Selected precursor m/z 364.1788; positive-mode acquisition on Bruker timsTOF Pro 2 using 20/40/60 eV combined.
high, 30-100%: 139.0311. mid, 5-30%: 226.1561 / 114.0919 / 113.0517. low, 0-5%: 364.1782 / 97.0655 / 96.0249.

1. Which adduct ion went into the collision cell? [M+H]+
2. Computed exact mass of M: 363.1707
3. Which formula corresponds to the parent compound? C17H22FN5O3
4. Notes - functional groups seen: urea, pyridine, aryl fluoride
5. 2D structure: C1COCCC1C(NC(=O)Nc1ccncc1F)c1nc(C(C)C)no1
